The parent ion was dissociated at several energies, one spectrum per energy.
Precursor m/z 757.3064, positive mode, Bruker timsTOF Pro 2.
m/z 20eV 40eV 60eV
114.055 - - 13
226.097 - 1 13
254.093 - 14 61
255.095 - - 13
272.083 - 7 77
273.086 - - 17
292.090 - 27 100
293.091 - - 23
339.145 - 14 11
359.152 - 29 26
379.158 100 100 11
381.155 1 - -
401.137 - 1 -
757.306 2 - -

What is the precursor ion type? [2M+H]+. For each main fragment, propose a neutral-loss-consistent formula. 339.145 C18H19N4O3+, 292.090 C14H12F2N3O2+, 272.083 C14H11FN3O2+, 254.093 C14H12N3O2+, 226.097 C13H12N3O+, 114.055 C5H8NO2+. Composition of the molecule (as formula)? C18H20F2N4O3. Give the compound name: 3-(difluoromethyl)-1-methyl-N-[4-methyl-3-(morpholine-4-carbonyl)phenyl]-1H-pyrazole-4-carboxamide. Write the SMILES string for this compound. Cc1ccc(NC(=O)c2cn(C)nc2C(F)F)cc1C(=O)N1CCOCC1.
